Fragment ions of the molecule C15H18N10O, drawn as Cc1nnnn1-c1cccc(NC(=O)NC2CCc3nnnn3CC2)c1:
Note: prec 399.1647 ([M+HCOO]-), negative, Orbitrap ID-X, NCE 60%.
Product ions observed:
SMALL PEAKS (≤ 5 %): [41.9981 [CNO-]	107.0610 [C6H7N2-]]
MID-SIZE PEAKS (5–30 %): [42.0093	131.0609 [C8H7N2-]	145.0642	146.0720	152.0938 [C6H10N5-]]
BIG PEAKS (> 30 %): [131.0485	174.0781 [C8H8N5-]]
